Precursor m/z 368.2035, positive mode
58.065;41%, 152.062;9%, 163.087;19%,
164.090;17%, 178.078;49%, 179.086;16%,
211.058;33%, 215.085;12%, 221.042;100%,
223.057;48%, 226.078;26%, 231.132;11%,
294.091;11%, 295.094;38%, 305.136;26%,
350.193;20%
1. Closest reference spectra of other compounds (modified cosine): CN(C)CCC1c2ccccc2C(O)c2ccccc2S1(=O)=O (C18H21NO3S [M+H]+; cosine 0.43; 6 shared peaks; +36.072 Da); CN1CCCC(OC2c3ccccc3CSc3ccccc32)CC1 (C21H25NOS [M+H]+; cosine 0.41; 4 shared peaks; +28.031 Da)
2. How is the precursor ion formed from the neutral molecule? [M+H]+
3. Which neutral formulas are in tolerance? C14H29N3O8 (+2.1 ppm), C23H29NOS (-2.1 ppm), C17H28F3NO4 (-2.2 ppm), C15H31ClFN5S (-2.9 ppm), C15H28ClF2N5O (+3.2 ppm); 19 CHNOPSFCl formulas within 5 ppm
4. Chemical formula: C23H29NOS
5. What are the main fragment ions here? 223.057 C15H11S+, 221.042 C15H9S+, 211.058 C14H11S+, 178.078 C14H10+, 58.065 C3H8N+
6. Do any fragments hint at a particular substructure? 58.065 = dimethyliminium
7. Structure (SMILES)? CN(C)CC1CCCCC1C1(O)c2ccccc2CSc2ccccc21
8. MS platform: Orbitrap ID-X, MSn scans merged into one pseudo-MS2
9. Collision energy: stepped or merged NCE 20/30/40/60
